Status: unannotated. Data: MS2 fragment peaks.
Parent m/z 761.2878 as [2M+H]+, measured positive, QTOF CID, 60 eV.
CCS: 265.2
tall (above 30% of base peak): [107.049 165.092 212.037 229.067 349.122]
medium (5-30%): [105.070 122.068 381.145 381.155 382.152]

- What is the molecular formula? C18H24N2O5S
- Elucidated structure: c1(OCCN2CCCC2c2ccc(COC)o2)ccc(S(N)(=O)=O)cc1
